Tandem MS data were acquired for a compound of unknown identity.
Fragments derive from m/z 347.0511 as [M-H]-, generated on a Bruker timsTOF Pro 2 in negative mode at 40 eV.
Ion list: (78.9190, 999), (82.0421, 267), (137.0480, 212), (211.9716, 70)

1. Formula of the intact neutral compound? C15H17BrN4O
2. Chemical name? 3-bromo-N-[2-(4-cyclopropyl-4H-1,2,4-triazol-3-yl)ethyl]-2-methylbenzamide
3. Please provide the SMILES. C(Cc1nncn1C1CC1)NC(=O)c1cccc(Br)c1C
